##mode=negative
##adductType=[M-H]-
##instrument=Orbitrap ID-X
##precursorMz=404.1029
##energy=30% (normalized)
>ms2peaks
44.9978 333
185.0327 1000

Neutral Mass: 405.1100
Candidate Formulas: C20H15F4N3O2 (+0.3 ppm), C18H12FN9O2 (+0.9 ppm), C25H15N3O3 (-2.9 ppm); 87 CHNOPSFCl formulas within 5 ppm
Formula: C20H15F4N3O2
Precursor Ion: C20H14F4N3O2-
